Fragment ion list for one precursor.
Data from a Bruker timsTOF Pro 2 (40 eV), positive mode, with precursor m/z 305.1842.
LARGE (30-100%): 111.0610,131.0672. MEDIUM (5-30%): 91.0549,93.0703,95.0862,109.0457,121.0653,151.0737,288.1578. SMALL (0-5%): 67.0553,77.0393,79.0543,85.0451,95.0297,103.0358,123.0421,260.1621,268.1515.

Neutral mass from [M+H]+: 305.1842 - 1.0073 = 304.1769 Da.
10 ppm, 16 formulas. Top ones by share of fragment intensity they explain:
C17H27ClF2 0.0 ppm, 73%
C10H21FN8O2 -0.7 ppm, 44%
C15H23F3N2O +2.2 ppm, 91%
C15H26F2N2S -5.1 ppm, 79%
C18H22F2N2 +6.0 ppm, 79%
No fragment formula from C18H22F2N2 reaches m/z 151.0737, yet C15H23F3N2O explains it as C7H10F3+.
Fragments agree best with C15H23F3N2O, which has 4 rings plus double bonds and a +2.2 ppm error.
Main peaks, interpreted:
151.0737 C7H10F3+, loss of C8H14N2O
131.0672 C7H9F2+, loss of C8H15FN2O
111.0610 C7H8F+, loss of C8H16F2N2O
95.0862 C7H11+, loss of C8H13F3N2O
93.0703 C7H9+, loss of C8H15F3N2O
Compound: NC1CC2CC(C(=O)NCC3(C(F)(F)F)CCCC3)CC12; Formula: C15H23F3N2O
